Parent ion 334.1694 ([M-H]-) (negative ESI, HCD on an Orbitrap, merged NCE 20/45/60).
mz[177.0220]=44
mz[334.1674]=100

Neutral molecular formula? C18H26ClN3O. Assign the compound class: Aminoquinolines and derivatives. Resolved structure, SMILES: CCN(CCO)CCCC(C)Nc1ccnc2cc(Cl)ccc12. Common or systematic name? Hydroxychloroquine.
